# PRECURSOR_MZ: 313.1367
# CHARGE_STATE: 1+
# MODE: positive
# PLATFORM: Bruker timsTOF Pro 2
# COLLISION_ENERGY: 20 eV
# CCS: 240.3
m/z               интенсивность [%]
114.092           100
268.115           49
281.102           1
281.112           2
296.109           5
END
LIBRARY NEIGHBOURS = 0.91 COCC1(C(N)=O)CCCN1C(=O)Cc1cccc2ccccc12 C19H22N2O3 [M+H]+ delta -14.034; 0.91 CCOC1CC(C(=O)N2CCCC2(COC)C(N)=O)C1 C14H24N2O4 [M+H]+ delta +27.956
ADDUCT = [M+H]+
CANDIDATE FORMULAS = C15H18F2N2O3 (+2.8 ppm), C20H21ClO (+4.3 ppm), C8H21FN8S2 (-6.5 ppm); 39 CHNOPSFCl formulas within 10 ppm
FORMULA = C15H18F2N2O3
PRECURSOR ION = C15H19F2N2O3+
FRAGMENTS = 296.109 C15H16F2NO3+; 268.115 C14H16F2NO2+; 114.092 C6H12NO+
SMILES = COCC1(C(N)=O)CCCN1C(=O)Cc1ccc(F)cc1F
